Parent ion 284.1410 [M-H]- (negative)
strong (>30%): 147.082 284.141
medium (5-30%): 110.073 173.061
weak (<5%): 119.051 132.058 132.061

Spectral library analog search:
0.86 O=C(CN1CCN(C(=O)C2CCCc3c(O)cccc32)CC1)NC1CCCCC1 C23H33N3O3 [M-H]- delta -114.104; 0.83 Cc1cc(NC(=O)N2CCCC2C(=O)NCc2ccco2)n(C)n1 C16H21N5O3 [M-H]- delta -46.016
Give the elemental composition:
C16H19N3O2
Give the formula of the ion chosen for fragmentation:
C16H18N3O2-
Substructures:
amide, benzene ring, pyrazole
Please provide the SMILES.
O=C(CC1CCOc2ccccc21)Nc1c(C)n[nH]c1C
Q: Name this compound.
2-(3,4-dihydro-2H-1-benzopyran-4-yl)-N-(3,5-dimethyl-1H-pyrazol-4-yl)acetamide
Instrument:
Bruker timsTOF Pro 2
CE:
stepped 20/40/60 eV
Collision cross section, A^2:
169.0
